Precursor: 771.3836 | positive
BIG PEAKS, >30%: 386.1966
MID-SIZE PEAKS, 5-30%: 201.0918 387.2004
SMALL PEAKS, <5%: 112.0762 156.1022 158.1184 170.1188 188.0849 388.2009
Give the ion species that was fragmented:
[2M+H]+
Which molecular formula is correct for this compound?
C22H27NO5
Give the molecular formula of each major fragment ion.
386.1966 C22H28NO5+, 201.0918 C13H13O2+, 158.1184 C8H16NO2+, 156.1022 C8H14NO2+
Give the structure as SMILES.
CCOC(=O)C1CCN(C(=O)COc2ccc3oc4c(c3c2)CCCC4)CC1
Exam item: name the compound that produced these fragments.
ethyl 1-(2-{8-oxatricyclo[7.4.0.0,2,7]trideca-1(9),2,4,6-tetraen-4-yloxy}acetyl)piperidine-4-carboxylate
Instrument:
Bruker timsTOF Pro 2
Energy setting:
stepped 20/40/60 eV
CCS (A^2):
279.1
